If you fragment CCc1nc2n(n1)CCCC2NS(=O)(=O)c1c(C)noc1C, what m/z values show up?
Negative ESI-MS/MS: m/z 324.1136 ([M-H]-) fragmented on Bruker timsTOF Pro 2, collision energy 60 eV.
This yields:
| m/z | rel. int. |
|---|---|
| 63.9640 | 3 |
| 81.0337 | 31 |
| 82.0300 | 4 |
| 96.0574 | 100 |
| 107.0500 | 16 |
| 122.0727 | 29 |
| 122.0769 | 6 |
Collision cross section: 171.6
